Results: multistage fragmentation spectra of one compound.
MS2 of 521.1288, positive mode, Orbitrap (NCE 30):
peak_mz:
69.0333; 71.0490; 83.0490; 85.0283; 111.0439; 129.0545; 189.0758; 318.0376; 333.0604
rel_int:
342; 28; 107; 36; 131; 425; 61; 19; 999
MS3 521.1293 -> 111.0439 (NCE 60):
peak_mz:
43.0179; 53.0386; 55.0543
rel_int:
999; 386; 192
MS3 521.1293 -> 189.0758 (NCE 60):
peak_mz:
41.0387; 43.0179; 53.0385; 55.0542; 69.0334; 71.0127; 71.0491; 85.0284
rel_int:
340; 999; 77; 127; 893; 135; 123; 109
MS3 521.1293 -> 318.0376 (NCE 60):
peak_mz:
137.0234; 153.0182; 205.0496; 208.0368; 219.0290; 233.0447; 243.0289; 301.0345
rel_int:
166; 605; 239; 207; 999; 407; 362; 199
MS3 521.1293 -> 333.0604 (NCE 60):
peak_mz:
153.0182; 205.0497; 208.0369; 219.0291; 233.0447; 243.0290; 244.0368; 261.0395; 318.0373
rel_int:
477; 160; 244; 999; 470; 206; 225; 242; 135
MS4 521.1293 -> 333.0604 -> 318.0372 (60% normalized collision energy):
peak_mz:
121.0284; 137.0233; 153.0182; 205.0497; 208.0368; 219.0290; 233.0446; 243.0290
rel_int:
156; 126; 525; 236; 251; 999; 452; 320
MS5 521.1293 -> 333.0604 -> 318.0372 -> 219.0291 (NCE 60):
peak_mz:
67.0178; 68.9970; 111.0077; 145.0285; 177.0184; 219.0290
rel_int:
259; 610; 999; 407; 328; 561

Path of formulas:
C24H25O13+ -(C18H18O11)-> C6H7O2+
C24H25O13+ -(C16H12O8)-> C8H13O5+
C24H25O13+ -(C9H15O5)-> C15H10O8+
C24H25O13+ -(C8H12O5)-> C16H13O8+ -(CH3)-> C15H10O8+ -(C4H3O3)-> C11H7O5+
What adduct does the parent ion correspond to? [M+H]+. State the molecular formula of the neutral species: C24H24O13. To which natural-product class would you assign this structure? Shikimates and Phenylpropanoids / Flavonoids / Flavonols. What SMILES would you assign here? COc1c(O)cc(-c2oc3cc(O)cc(O)c3c(=O)c2OC2OC(C)C(OC(C)=O)C(O)C2O)cc1O.
